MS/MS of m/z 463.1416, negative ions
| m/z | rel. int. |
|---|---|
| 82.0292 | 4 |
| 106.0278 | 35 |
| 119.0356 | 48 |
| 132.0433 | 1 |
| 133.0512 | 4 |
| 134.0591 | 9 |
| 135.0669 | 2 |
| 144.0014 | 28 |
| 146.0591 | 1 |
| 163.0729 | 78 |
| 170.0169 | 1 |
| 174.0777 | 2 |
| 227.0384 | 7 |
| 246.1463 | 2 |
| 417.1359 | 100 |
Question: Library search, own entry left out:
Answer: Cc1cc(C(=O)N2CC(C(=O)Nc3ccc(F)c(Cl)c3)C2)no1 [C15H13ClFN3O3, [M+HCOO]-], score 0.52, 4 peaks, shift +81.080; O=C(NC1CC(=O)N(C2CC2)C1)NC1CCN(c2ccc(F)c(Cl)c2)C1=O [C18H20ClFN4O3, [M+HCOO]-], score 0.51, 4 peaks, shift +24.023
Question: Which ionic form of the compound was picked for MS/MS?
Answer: [M+HCOO]-
Question: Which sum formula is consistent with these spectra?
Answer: C18H20ClFN8O
Question: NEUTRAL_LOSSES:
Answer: CH2O2 (formic acid from the adduct) to 417.1359
Question: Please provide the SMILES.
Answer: c1(F)ccc(NC(=O)CN2CCN(c3ncnc4c3nnn4CC)CC2)cc1Cl
Question: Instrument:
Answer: Orbitrap ID-X
Question: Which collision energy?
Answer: NCE 15/20/60 merged
